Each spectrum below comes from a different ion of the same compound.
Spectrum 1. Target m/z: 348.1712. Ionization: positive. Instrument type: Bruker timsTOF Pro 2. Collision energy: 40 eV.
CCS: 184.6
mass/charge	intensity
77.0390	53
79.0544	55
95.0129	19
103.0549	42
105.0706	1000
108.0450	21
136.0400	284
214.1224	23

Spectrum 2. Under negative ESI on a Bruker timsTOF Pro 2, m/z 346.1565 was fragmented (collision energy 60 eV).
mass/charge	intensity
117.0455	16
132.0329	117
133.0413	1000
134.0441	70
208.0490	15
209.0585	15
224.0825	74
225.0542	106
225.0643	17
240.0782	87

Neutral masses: 347.1639 from 348.1712 as [M+H]+, 347.1638 from 346.1565 as [M-H]-.
1. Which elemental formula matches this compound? C21H21N3O2
2. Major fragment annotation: from the [M-H]- precursor, 240.0782 C13H10N3O2-; 225.0542 C12H7N3O2-; 224.0825 C13H10N3O-; 133.0413 C7H5N2O-; 132.0329 C7H4N2O-
3. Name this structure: 1-methyl-N-(2-{[(2-methylphenyl)methyl]amino}phenyl)-6-oxo-1,6-dihydropyridine-3-carboxamide
4. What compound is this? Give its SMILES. Cc1ccccc1CNc1ccccc1NC(=O)c1ccc(=O)n(C)c1
